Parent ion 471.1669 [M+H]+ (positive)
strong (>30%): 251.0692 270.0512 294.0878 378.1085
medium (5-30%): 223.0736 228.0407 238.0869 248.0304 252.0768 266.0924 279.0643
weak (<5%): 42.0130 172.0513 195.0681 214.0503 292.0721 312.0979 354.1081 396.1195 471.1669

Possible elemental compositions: C26H22N4O5 (+1.3 ppm), C23H29ClF2N2O2S (-2.1 ppm), C18H32ClN2O8P (+2.4 ppm), C22H26F3N2O4P (+3.0 ppm), C24H19FN8O2 (-4.0 ppm); 159 CHNOPSFCl formulas within 5 ppm. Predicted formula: C26H22N4O5. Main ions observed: 378.1085 C20H16N3O5+, 270.0512 C13H8N3O4+, 251.0692 C16H11O3+, 238.0869 C15H12NO2+, 228.0407 C11H6N3O3+. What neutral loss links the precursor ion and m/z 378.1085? C6H7N. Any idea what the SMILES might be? COc1ccc(C2CC(c3c(O)cc(C)oc3=O)=Nc3c(C(=O)Nc4ccccc4)cnn32)cc1. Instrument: Orbitrap ID-X. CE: NCE 15/20/60 merged.
